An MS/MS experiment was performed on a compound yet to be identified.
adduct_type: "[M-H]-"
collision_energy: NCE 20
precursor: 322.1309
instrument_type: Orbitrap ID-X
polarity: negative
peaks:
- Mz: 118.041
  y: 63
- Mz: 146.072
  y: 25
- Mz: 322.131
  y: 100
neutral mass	323.1382
precursor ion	C17H16N5O2-
fragments	146.072 C8H8N3-, 118.041 C6H4N3-
formula	C17H17N5O2
rdbe	12
groups	amide, methoxy, benzene ring
name	2-(1H-1,2,3-benzotriazol-1-yl)-N'-(3-methoxybenzylidene)propanohydrazide
smiles	COc1cccc(C=NNC(=O)C(C)n2nnc3ccccc32)c1
